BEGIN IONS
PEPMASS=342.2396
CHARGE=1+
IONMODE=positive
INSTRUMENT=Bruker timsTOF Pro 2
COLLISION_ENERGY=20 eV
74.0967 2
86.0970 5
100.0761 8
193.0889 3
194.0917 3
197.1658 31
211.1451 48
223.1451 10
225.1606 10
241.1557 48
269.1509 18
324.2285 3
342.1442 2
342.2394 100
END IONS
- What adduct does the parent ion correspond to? [M+H]+
- Formula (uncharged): C17H31N3O4
- SMILES: CCN(CC)C(=O)N1CCCC(C(=O)NC(C(=O)O)C(C)(C)C)C1
